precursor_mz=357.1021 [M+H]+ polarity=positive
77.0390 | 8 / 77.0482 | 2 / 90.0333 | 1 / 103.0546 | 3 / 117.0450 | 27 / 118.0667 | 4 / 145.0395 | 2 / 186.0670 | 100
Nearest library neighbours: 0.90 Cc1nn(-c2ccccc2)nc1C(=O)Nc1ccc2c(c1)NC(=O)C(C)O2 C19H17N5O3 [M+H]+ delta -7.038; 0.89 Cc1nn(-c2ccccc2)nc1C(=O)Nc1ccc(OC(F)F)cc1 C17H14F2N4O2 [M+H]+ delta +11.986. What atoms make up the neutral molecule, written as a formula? C17H16N4O3S. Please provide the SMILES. Cc1nn(-c2ccccc2)nc1C(=O)Nc1cccc(S(C)(=O)=O)c1. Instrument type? Bruker timsTOF Pro 2. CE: 40 eV. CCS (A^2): 196.2.
